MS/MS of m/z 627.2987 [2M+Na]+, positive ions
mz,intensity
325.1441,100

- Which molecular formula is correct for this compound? C16H19FN4O
- Instrument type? Bruker timsTOF Pro 2
- Collision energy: stepped 20/40/60 eV
- Collision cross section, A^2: 252.5
